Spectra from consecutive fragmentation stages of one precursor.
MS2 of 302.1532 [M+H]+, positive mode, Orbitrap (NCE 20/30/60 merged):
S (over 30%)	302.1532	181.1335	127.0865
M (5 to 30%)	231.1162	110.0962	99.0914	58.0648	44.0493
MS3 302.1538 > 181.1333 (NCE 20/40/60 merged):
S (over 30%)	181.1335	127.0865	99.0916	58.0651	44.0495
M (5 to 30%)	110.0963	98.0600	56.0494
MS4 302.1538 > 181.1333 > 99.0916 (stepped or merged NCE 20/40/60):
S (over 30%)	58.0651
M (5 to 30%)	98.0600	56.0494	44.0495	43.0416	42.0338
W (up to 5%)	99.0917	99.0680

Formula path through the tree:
C13H24N3O3S+ -(C3H7NO2S)-> C10H17N2O+ -(C5H6O)-> C5H11N2+
{"formula": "C13H23N3O3S", "smiles": "CN1CCC(N2CCC(NS(=O)(=O)C3CC3)CC2)C1=O", "name": "N-[1-(1-methyl-2-oxopyrrolidin-3-yl)piperidin-4-yl]cyclopropanesulfonamide"}
